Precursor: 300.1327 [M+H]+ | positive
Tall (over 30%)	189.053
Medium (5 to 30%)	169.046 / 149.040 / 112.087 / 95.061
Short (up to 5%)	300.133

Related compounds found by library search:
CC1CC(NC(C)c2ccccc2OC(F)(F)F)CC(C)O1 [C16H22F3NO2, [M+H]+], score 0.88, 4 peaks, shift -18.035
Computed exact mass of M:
299.1245
Formula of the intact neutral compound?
C14H16F3N3O
Fragmentation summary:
189.053 C9H8F3O+, 169.046 C9H7F2O+, 149.040 C9H6FO+, 112.087 C5H10N3+
Substructure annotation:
secondary amine, benzene ring, pyrazole, aryl fluoride
Compound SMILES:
CC(NCc1ccnn1C)c1ccc(F)cc1OC(F)F
MS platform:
Bruker timsTOF Pro 2
Which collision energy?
20 eV
Collision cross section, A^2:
164.5
